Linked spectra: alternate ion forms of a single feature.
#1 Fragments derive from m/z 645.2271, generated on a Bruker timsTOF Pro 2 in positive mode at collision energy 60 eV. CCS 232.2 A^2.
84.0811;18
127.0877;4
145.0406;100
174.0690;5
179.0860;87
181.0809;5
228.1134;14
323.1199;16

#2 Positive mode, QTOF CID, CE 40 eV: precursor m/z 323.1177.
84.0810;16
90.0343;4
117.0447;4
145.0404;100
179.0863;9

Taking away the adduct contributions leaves 322.1099 from 645.2271 as [2M+H]+, 322.1104 from 323.1177 as [M+H]+.
- Write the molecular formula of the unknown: C14H18N4O3S
- Which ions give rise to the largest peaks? from the [M+H]+ precursor, 145.0404 C8H5N2O+; 117.0447 C7H5N2+; 90.0343 C6H4N+; 84.0810 C5H10N+
- Translate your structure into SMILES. CS(=O)(=O)NC1CCCN(C(=O)c2n[nH]c3ccccc23)C1
